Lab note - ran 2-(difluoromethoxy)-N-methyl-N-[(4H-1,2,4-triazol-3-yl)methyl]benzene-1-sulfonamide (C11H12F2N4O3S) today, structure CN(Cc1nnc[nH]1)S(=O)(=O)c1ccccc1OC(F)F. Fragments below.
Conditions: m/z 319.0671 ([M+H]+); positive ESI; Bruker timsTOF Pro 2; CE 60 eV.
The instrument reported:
     Product m/z    intensity [%]              Ion
          95.029              100           C6H4F+
          83.048               67
          82.040               67          C3H4N3+
          75.023               40            C6H3+
          92.026               21
          93.034               20           C6H5O+
          83.029               17
         109.029               17
          74.016               11
         111.025               10
          65.039                7            C5H5+
         115.036                7          C6H5F2+
         140.028                6
          70.040                6          C2H4N3+
         156.995                5         C6H5O3S+
          81.034                5
         123.035                5
         111.067                3          C4H7N4+
         104.050                3
          77.038                2            C6H5+
